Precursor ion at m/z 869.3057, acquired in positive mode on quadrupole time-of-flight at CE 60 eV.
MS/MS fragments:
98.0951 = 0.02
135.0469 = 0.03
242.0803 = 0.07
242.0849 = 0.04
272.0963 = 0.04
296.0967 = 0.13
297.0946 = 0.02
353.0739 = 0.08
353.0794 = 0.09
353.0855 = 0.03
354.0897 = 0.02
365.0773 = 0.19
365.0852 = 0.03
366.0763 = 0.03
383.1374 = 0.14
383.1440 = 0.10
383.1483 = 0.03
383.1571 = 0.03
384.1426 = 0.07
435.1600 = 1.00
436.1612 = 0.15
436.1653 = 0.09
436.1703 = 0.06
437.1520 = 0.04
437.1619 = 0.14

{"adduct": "[2M+H]+", "formula": "C21H26N2O6S", "groups": "amide; phenol; methoxy; sulfonamide; benzene ring; piperidine", "smiles": "COc1cc(O)cc(NC(=O)c2ccc(OC)c(S(=O)(=O)N3CCCCC3C)c2)c1"}
